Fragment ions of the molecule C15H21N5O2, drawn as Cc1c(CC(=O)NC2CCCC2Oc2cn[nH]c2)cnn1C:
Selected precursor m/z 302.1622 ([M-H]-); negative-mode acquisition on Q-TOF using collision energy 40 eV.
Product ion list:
mz,intensity,formula
166.099,396,C8H12N3O-
149.071,31,C8H9N2O-
135.057,39,C7H7N2O-
111.057,26,C5H7N2O-
107.061,23,C6H7N2-
97.040,21,C4H5N2O-
92.050,76,C6H6N-
82.018,999,
